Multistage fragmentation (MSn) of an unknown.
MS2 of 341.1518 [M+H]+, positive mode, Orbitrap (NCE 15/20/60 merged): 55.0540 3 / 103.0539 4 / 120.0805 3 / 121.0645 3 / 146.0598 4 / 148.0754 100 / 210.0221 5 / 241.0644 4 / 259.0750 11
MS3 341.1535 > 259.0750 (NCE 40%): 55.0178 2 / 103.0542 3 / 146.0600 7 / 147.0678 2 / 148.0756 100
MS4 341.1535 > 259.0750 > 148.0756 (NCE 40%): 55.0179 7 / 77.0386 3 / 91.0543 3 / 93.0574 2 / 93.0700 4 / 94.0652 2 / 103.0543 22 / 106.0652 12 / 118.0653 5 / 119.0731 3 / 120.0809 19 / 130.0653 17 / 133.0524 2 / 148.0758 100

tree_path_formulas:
C16H25N2O4S+ -(C6H10)-> C10H15N2O4S+ -(CH5NO3S)-> C9H10NO+
{"formula": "C16H24N2O4S", "smiles": "CN(C1CCCCC1)S(=O)(=O)Nc1cccc(CCC(=O)O)c1"}
